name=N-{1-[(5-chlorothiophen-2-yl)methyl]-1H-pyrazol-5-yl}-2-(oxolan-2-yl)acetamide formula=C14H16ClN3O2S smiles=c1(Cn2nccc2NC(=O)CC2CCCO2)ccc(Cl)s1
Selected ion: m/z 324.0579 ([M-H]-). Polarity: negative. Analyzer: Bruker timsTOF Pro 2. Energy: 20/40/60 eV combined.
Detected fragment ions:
strong (>30%): 288.079 176.030 [C8H6N3S-] 169.033
medium (5-30%): 324.061 [C14H15ClN3O2S-] 176.024 192.078 [C9H10N3O2-] 142.041 82.040 [C3H4N3-] 194.093 118.039 176.077
weak (<5%): 108.019
CCS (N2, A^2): 192.6
